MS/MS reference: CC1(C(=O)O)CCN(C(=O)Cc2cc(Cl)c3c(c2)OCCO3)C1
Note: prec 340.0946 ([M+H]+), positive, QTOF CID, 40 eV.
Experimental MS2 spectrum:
tall at m/z 183.0214 [C9H8ClO2+].
medium at m/z 84.0812 [C5H10N+],112.0761 [C6H10NO+],130.0868 [C6H12NO2+].
short at m/z 155.0263 [C8H8ClO+],157.0057 [C7H6ClO2+].
